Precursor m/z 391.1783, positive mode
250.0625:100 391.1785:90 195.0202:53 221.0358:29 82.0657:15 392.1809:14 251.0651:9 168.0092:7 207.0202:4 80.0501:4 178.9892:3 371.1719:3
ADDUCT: [M+H]+
FORMULA: C17H25F3N4OS
GROUPS: amide; tertiary amine; piperazine; thiazole; trifluoromethyl
SMILES: CC1CCC(NC(=O)CN2CCN(c3ncc(C(F)(F)F)s3)CC2)CC1
INSTRUMENT: Bruker timsTOF Pro 2
COLLISION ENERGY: stepped 20/40/60 eV
CCS: 202.4
